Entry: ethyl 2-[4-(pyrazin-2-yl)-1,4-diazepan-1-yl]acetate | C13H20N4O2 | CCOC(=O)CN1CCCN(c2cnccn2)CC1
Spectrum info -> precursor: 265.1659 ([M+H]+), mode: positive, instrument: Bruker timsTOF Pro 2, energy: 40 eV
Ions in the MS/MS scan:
	108.0559:100 C5H6N3+
	136.0876:66 C7H10N3+
	148.0873:31 C8H10N3+
	79.0291:19 C4H3N2+
	122.0726:19 C6H8N3+
	81.0441:11 C4H5N2+
	116.0713:9 C5H10NO2+
	134.0727:9 C7H8N3+
Ion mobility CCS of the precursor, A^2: 158.7
